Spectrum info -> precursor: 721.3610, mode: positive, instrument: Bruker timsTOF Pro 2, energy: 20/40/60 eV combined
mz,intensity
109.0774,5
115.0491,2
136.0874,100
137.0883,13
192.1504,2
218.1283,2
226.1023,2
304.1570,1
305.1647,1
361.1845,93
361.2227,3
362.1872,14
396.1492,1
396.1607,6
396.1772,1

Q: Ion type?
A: [2M+H]+
Q: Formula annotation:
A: C19H22F2N4O
Q: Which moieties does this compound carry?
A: amide, secondary amine, benzene ring, piperidine, pyrazole, aryl fluoride
Q: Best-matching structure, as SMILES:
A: Cn1ncc2c1CCNC2C(=O)N1CCC(c2ccc(F)cc2F)CC1
